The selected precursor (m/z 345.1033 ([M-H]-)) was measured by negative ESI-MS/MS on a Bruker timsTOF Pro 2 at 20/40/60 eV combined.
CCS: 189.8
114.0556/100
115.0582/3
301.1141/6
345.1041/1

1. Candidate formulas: C18H19ClF4 (-1.6 ppm), C16H18N4O3S (+1.8 ppm), C21H15FN2O2 (-3.4 ppm), C12H17F2N6O2P (-3.7 ppm), C17H19N2O4P (+6.7 ppm); 90 CHNOPSFCl formulas within 10 ppm
2. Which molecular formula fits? C16H18N4O3S
3. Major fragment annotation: 301.1141 C15H17N4OS-, 114.0556 C5H8NO2-
4. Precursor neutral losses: CO2 (carbon dioxide) to 301.1141
5. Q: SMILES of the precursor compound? Cc1cc(C)cc(-c2nnc(NC(=O)N3CCC(C(=O)O)C3)s2)c1
